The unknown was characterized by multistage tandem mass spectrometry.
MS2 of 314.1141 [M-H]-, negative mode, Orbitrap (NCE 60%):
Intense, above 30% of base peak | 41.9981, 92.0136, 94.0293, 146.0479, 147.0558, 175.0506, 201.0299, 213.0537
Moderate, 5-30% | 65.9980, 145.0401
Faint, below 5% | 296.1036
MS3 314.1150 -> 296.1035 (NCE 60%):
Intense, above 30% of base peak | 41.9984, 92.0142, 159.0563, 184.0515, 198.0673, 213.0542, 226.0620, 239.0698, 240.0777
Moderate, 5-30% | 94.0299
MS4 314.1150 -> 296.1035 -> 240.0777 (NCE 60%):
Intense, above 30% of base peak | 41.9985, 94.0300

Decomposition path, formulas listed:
C16H16N3O4- -(H2O)-> C16H14N3O3- -(C3H4O)-> C13H10N3O2-
{"formula": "C16H17N3O4", "smiles": "Cc1nc(-c2ccco2)[nH]c(=O)c1C(=O)N1CCC2CC2(O)C1"}
